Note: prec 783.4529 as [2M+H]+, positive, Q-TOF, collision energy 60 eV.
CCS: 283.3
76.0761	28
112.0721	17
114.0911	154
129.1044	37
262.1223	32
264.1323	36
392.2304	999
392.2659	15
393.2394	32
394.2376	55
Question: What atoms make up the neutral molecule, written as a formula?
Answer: C19H29N5O4
Question: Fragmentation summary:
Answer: 114.0911 C6H12NO+
Question: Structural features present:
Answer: amide, tertiary amine, pyridine, morpholine
Question: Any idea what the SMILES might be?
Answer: CN1CCOC(CNC(=O)c2cncc(C(=O)NCC3CN(C)CCO3)c2)C1
